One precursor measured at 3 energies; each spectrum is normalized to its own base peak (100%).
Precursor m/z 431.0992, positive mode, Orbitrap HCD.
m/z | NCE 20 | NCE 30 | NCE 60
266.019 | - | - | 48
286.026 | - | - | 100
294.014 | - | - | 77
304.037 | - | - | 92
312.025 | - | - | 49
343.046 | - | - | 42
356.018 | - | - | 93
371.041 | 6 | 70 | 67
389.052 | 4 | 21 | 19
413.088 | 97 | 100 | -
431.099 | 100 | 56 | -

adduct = [M+H]+
fragments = 413.088 C17H16F3N4O3S+
formula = C17H17F3N4O4S
smiles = Cc1[nH]nc(C(F)(F)F)c1Cc1sc2c(c1C(=O)O)c(=O)n(C)c(=O)n2C(C)C
